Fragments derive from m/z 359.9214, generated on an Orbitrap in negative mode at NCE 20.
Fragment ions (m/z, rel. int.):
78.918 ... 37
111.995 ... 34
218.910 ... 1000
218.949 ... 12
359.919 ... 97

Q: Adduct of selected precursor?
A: [M-H]-
Q: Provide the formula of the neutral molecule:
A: C11H9BrClN3O2S
Q: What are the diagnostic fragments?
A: 78.918 = bromide
Q: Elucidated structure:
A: O=S(=O)(NNc1cccc(Cl)n1)c1ccc(Br)cc1
